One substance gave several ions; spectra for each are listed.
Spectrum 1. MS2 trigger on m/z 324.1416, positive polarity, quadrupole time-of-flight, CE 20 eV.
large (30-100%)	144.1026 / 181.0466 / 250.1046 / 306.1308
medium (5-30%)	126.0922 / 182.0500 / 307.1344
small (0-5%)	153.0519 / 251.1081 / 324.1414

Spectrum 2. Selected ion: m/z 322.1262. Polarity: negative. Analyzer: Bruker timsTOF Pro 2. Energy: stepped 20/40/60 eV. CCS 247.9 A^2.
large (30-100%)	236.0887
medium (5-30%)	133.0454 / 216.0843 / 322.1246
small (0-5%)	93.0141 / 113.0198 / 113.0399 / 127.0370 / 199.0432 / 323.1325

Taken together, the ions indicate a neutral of 323.1343 from 324.1416 as [M+H]+; 323.1335 from 322.1262 as [M-H]-.
Q: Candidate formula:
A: C17H19F2NO3
Q: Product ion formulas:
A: from the [M+H]+ precursor, 306.1308 C17H18F2NO2+; 250.1046 C14H14F2NO+; 181.0466 C10H7F2O+; 144.1026 C7H14NO2+; 126.0922 C7H12NO+
Q: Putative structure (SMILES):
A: CC(CN(C(=O)C1CC1c1cccc(F)c1F)C1CC1)C(=O)O
